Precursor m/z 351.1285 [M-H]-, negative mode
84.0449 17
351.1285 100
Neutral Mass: 352.1358
Formula: C19H20N4OS
Rdbe: 12
Smiles: CCc1cc2c(Nc3ccc(CN4CCCC4=O)cc3)ncnc2s1
Instrument: Orbitrap ID-X
Collision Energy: 20% (normalized)
